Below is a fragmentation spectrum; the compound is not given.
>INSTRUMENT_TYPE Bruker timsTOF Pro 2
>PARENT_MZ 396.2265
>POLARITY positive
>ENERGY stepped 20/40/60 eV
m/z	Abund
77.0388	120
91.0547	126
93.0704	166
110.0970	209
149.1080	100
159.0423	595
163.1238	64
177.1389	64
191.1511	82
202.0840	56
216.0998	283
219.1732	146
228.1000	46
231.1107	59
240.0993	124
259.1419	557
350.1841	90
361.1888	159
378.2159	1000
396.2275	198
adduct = [M+H]+
neutral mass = 395.2184
precursor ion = C21H29F3N3O+
fragments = 378.2159 C21H27F3N3+; 361.1888 C21H24F3N2+; 259.1419 C13H18F3N2+; 216.0998 C11H13F3N+; 159.0423 C8H6F3+; 110.0970 C7H12N+; 93.0704 C7H9+; 91.0547 C7H7+
diagnostic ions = 91.0547 = benzyl/tropylium, 77.0388 = phenyl
formula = C21H28F3N3O
smiles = NC1(C(=O)N2CCCN(Cc3ccc(C(F)(F)F)cc3)CC2)CC2(CCC2)C1
